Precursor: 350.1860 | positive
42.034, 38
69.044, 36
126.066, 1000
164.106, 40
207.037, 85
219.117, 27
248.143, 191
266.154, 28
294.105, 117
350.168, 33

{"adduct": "[M+H]+", "formula": "C21H23N3O2", "fragments": "248.143 C18H18N+, 126.066 C5H8N3O+, 69.044 C3H5N2+, 42.034 C2H4N+", "rdbe": "12", "instrument": "Orbitrap ID-X", "collision_energy": "NCE 30%"}
